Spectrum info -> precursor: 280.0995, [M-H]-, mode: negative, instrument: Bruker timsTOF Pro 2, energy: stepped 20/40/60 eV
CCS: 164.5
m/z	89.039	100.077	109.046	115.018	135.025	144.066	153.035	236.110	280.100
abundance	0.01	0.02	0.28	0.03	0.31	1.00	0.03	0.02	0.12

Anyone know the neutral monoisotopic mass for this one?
281.1063
List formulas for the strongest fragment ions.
144.066 C6H10NO3-; 135.025 C8H4FO-; 115.018 C8H3O-; 109.046 C7H6F-
Which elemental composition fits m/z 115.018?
C8H3O-
Anyone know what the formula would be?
C14H16FNO4
Functional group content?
carboxylic acid, amide, benzene ring, morpholine, aryl fluoride
What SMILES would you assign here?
O=C(O)CC1CN(C(=O)Cc2cccc(F)c2)CCO1
